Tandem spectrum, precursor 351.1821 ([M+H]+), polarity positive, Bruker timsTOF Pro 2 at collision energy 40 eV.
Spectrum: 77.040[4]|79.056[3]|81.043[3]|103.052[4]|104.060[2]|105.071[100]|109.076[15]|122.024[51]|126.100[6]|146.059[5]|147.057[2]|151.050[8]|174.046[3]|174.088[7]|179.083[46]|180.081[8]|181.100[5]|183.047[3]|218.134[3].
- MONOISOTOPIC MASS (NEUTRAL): 350.1743
- Identify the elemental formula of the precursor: C20H23N4O2+
- Which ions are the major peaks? 179.083 C9H11N2O2+, 122.024 C6H4NO2+, 105.071 C8H9+
- The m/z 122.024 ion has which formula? C6H4NO2+
- Precursor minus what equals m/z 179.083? C11H12N2
- Any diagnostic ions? 77.040 = phenyl
- MolecularFormula: C20H22N4O2
- Double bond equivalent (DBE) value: 12
- Groups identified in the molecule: amide; benzene ring; pyridine; pyrazole
- Molecular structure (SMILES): CC(Oc1ccc(C(=O)NCCCn2cccn2)cn1)c1ccccc1
- Which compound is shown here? 6-(1-phenylethoxy)-N-[3-(1H-pyrazol-1-yl)propyl]pyridine-3-carboxamide
